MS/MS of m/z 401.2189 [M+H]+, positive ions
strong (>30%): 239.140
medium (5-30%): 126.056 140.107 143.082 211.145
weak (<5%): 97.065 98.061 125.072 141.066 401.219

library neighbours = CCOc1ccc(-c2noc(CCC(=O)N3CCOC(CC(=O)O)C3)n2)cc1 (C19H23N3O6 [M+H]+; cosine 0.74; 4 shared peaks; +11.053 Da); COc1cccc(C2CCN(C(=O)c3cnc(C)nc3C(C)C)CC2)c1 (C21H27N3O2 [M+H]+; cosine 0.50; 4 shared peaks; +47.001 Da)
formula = C21H28N4O4
fragments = 211.145 C11H19N2O2+; 143.082 C6H11N2O2+; 140.107 C8H14NO+; 126.056 C6H8NO2+; 98.061 C5H8NO+
smiles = CCOc1ccc(-c2noc(CCC(=O)N3CCNC(=O)C3CC(C)C)n2)cc1
instrument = Bruker timsTOF Pro 2
collision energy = stepped 20/40/60 eV
ccs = 207.3
